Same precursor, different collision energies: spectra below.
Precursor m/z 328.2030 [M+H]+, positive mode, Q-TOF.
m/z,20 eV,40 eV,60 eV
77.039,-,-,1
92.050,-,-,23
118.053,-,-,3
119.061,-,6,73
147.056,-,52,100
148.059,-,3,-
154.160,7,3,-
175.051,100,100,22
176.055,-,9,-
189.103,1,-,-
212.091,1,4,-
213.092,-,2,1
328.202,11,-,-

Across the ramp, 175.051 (C9H7N2O2+) is the base peak at the low end and 147.056 (C8H7N2O+) at the high end.
{"formula": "C19H25N3O2", "name": "N-(cyclohexylmethyl)-N-cyclopropyl-3-methyl-2-oxo-2,3-dihydro-1H-1,3-benzodiazole-5-carboxamide", "smiles": "Cn1c(=O)[nH]c2ccc(C(=O)N(CC3CCCCC3)C3CC3)cc21"}
